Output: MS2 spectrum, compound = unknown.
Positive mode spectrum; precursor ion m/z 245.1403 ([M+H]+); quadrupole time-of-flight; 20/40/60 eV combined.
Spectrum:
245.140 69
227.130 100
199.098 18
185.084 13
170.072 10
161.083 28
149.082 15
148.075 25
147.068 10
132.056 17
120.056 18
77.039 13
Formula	C13H16N4O
Smiles	Cc1cc2c(N3CC(O)C4(CC4)C3)nccn2n1
